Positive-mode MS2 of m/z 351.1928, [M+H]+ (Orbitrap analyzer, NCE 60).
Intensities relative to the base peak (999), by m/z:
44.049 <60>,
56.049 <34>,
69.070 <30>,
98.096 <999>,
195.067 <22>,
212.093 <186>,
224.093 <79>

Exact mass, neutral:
350.1855
Determine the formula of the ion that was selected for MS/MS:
C19H23N6O+
Determine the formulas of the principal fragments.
224.093 C12H10N5+; 212.093 C11H10N5+; 98.096 C6H12N+; 56.049 C3H6N+; 44.049 C2H6N+
Interpret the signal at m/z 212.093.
C11H10N5+
m/z 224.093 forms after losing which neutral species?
C7H13NO
Molecular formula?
C19H22N6O
Which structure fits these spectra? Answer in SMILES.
CC(=O)N1CCC(CNc2ncnc3c2ncn3-c2ccccc2)CC1
